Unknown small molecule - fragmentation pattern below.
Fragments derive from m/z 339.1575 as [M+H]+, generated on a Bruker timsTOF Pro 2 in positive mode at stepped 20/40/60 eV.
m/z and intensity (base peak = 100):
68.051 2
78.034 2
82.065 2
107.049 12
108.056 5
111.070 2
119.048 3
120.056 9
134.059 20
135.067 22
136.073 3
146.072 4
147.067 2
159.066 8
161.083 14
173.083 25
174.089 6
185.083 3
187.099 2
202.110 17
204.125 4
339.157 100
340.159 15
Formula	C17H18N6O2
Smiles	O=C(COc1cccnc1)N1CCC(Nc2ccc3nccn3n2)C1
